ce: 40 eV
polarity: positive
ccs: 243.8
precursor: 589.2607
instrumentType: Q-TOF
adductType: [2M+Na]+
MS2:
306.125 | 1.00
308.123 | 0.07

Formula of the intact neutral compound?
C13H21N3O2S
Proposed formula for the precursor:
C26H42N6NaO4S2+
